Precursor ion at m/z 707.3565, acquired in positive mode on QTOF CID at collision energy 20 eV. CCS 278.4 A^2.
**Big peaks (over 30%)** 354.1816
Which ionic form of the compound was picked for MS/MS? [2M+H]+
What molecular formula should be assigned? C20H23N3O3
Calculated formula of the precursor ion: C40H47N6O6+
Main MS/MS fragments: 354.1816 C20H24N3O3+
Anyone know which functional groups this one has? amide, tertiary amine, benzene ring, pyridine, furan
What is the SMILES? CN(C)CCN(Cc1ccco1)C(=O)Cn1ccc(=O)c2ccccc21
